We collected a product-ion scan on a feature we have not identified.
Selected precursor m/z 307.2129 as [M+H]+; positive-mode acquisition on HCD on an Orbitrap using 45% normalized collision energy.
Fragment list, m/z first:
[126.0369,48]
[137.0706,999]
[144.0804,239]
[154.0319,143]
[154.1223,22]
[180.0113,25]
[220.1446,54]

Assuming [M+H]+, what neutral mass results? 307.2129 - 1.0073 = 306.2056 Da.
6 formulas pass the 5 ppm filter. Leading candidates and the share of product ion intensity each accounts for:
C16H26N4O2 +0.2 ppm, 86%
C9H26N10S -2.1 ppm, 3%
C11H27ClN8 +2.9 ppm, 4%
C13H27FN4O3 -3.6 ppm, 1%
C11H27ClN8 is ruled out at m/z 154.1223, a fragment that C16H26N4O2 explains as C9H16NO+.
Fragment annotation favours C16H26N4O2, with a +0.2 ppm error and RDBE of 6.
Subformula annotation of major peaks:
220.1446 C12H18N3O+, loss of morpholine (C4H9NO)
137.0706 C7H9N2O+, loss of C9H18N2O
Which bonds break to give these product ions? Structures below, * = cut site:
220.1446 *C1(CNC(=O)c2c(C)nn(C)c2C)CCC1
137.0706 *C(=O)c1c(C)nn(C)c1C
With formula C16H26N4O2, the structure that explains the spectrum is N1(C2(CNC(=O)c3c(C)nn(C)c3C)CCC2)CCOCC1.
